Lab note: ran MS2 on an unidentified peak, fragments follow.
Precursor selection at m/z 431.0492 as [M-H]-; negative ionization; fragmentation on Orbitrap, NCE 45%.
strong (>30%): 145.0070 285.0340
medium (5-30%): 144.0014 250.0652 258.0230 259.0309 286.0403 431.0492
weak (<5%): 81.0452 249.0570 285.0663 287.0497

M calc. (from [M-H]-): 431.0492 + 1.0073 = 432.0565 Da
Mass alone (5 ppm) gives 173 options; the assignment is C18H14ClFN6O2S, error -1.6 ppm, RDBE 14.
Assign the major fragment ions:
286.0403 C12H8N5O2S-, loss of C6H5ClFN
145.0070 C4H5N2O2S-, loss of C14H8ClFN4
81.0452 C4H5N2-, loss of C14H8ClFN4O2S
Assigned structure Cn1cc(S(=O)(=O)Nc2nc3ccccc3nc2Nc2ccc(F)c(Cl)c2)cn1; molecular formula C18H14ClFN6O2S.
